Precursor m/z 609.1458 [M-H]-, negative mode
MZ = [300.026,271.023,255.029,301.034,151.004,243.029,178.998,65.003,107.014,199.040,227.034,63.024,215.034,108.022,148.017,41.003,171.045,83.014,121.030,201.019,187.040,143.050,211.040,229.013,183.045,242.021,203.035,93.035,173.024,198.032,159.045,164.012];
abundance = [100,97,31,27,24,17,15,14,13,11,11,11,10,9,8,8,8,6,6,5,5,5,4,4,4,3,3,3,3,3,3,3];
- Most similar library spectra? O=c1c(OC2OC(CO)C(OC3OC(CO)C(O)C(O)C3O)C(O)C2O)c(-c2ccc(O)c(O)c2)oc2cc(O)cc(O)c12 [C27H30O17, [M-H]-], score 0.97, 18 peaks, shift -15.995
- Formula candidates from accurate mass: C27H30O16 (-0.5 ppm), C19H34N2O18S (+0.6 ppm), C36H23F5N2S (+4.7 ppm); 503 CHNOPSFCl formulas within 5 ppm
- Composition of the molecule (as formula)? C27H30O16
- Annotate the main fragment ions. 301.034 C15H9O7-; 300.026 C15H8O7-; 271.023 C14H7O6-; 255.029 C14H7O5-; 151.004 C7H3O4-
- Peaks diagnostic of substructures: 151.004 = flavonoid A-ring RDA ion (1,3A-)
- Unsaturation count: 13
- Assigned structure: CC1OC(OCC2OC(Oc3c(-c4ccc(O)c(O)c4)oc4cc(O)cc(O)c4c3=O)C(O)C(O)C2O)C(O)C(O)C1O
- Detected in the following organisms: Hypericum perforatum, Styphnolobium japonicum, Vitis vinifera, Ginkgo biloba and others
- Which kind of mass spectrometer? Orbitrap ID-X, MSn scans merged into one pseudo-MS2
- Collision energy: merged NCE 20/40/45/60
